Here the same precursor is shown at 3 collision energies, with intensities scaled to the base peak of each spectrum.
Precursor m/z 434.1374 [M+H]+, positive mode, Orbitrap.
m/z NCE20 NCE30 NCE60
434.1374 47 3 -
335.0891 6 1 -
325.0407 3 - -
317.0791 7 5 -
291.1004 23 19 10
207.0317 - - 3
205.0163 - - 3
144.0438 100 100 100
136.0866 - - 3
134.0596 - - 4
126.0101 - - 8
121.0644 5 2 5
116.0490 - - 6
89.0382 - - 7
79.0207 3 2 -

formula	C23H20ClN5O2
smiles	O=C(c1cc2ccccc2[nH]1)N1CCN(c2ccc(=O)n(-c3ccc(Cl)cc3)n2)CC1
name	2-(4-CHLOROPHENYL)-6-[4-(1H-INDOLE-2-CARBONYL)PIPERAZIN-1-YL]-2,3-DIHYDROPYRIDAZIN-3-ONE
